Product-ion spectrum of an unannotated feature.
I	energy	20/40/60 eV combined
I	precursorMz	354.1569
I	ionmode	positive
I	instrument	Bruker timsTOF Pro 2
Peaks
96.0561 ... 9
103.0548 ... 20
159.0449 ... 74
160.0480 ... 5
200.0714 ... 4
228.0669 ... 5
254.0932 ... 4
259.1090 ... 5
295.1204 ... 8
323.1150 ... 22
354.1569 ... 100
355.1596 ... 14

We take [M+H]+, so the intact neutral weighs 354.1569 - 1.0073 = 353.1496 Da.
Candidates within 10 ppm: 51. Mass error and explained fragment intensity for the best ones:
C18H19N5O3 +2.4 ppm, 92%
C13H20ClN9O +4.8 ppm, 92%
C12H20N9O2P +5.3 ppm, 92%
Candidate C18H19N5O3 preferred (+2.4 ppm, RDBE 12); candidates such as C13H20ClN9O achieve the same coverage only with more heteroatom kinds.
Main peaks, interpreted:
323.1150 C17H15N4O3+, loss of methylamine (CH5N)
295.1204 C16H15N4O2+, loss of C2H5NO
259.1090 C14H15N2O3+, loss of C4H5N3
228.0669 C13H10NO3+, loss of C5H10N4
159.0449 C10H7O2+, loss of C8H13N5O
103.0548 C8H7+, loss of C10H13N5O3
96.0561 C4H6N3+, loss of C14H14N2O3
Bond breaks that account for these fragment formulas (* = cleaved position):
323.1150 *C(=O)C1Cn2c(C)nnc2CN1C(=O)c1cc2cc(C)ccc2o1
295.1204 *C1Cn2c(C)nnc2CN1C(=O)c1cc2cc(C)ccc2o1
159.0449 *C(=O)c1cc2cc(C)ccc2o1
Answer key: N,3-dimethyl-7-(5-methyl-1-benzofuran-2-carbonyl)-5H,6H,7H,8H-[1,2,4]triazolo[4,3-a]pyrazine-6-carboxamide (C18H19N5O3); SMILES CNC(=O)C1Cn2c(C)nnc2CN1C(=O)c1cc2cc(C)ccc2o1
